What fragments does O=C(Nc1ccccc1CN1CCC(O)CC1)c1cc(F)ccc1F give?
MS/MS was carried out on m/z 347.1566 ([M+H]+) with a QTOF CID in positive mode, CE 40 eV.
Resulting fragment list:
**Intense [> 30 %]** 132.045 [C8H6NO+]
**Moderate [5–30 %]** 141.015 [C7H3F2O+]; 246.073 [C14H10F2NO+]
**Faint [≤ 5 %]** 102.092 [C5H12NO+]; 127.036
